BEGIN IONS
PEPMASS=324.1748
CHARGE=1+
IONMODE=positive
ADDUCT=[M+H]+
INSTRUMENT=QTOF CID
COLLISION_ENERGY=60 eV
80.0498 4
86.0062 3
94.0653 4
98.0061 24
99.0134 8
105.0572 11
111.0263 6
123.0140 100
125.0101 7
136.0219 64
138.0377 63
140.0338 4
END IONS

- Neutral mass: 323.1667
- Which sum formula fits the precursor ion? C16H26N3O2S+
- Fragmentation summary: 138.0377 C7H8NS+; 136.0219 C7H6NS+; 123.0140 C6H5NS+; 105.0572 C7H7N+; 99.0134 C4H5NS+; 98.0061 C4H4NS+; 94.0653 C6H8N+; 80.0498 C5H6N+
- Calculated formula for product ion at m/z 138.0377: C7H8NS+
- Determine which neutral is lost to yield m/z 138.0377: C9H18N2O2
- What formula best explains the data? C16H25N3O2S
- how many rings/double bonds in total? 6
- Please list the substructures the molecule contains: urea; thiazole
- Translate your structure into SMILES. CC(C)C1OCCC1CNC(=O)NC(c1nccs1)C1CC1
